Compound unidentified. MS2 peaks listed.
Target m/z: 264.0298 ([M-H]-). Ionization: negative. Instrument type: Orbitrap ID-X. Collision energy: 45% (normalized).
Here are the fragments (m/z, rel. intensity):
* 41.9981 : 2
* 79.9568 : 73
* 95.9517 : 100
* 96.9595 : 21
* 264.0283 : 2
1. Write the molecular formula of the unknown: C7H11N3O6S
2. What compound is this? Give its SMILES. NC(=O)C1CCC2CN1C(=O)N2OS(=O)(=O)O
3. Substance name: Avibactam
